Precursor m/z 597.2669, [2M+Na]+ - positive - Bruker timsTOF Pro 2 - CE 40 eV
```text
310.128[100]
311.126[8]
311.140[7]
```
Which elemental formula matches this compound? C14H17N5O2
Peak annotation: 310.128 C14H17N5NaO2+
